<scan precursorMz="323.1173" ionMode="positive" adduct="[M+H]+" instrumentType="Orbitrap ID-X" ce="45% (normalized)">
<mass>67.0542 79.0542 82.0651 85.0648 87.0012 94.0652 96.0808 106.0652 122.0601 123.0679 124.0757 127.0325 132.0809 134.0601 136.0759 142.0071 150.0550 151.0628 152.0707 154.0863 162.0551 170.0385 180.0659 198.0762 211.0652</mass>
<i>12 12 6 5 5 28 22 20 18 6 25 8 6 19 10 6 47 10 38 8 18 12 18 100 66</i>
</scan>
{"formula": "C14H18N4O3S", "smiles": "CCCc1nnc(NC(=O)c2coc(C3CCOCC3)n2)s1"}
